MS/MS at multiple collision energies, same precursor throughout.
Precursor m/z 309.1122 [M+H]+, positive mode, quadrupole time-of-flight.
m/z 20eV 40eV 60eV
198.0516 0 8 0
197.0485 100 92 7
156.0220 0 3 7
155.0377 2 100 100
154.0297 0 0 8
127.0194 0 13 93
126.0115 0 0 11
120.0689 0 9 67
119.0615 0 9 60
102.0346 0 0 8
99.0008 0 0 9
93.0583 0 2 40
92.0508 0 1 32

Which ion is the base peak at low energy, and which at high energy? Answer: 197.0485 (C9H10ClN2O+) and 155.0377 (C7H8ClN2+), respectively.
Q: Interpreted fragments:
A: 197.0485 C9H10ClN2O+, 155.0377 C7H8ClN2+, 126.0115 C6H5ClN+, 120.0689 C7H8N2+, 92.0508 C6H6N+
Q: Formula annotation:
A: C14H17ClN4O2
Q: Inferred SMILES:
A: CCCc1noc(CNc2cc(NC(C)=O)ccc2Cl)n1
Q: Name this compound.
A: N-(4-chloro-3-{[(3-propyl-1,2,4-oxadiazol-5-yl)methyl]amino}phenyl)acetamide
